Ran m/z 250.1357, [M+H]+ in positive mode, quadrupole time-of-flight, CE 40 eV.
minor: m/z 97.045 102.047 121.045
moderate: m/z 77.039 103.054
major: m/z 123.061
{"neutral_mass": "249.1277", "precursor_ion": "C13H17FN3O+", "fragments": "123.061 C8H8F+, 103.054 C8H7+, 77.039 C6H5+", "diagnostic_ions": "77.039 = phenyl", "formula": "C13H16FN3O", "smiles": "Cc1cc(F)ccc1CNc1nnc(C(C)C)o1"}
